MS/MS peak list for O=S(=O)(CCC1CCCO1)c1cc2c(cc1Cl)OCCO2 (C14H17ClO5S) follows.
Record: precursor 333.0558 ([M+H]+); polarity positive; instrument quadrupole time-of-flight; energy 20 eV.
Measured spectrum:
- Dominant [30-100%]: 234.9836 163.0433 81.0711 216.9730
- Intermediate [5-30%]: 333.0570 303.0460 97.0658 79.0553 170.0136
- Minor [0-5%]: 315.0456 120.9962
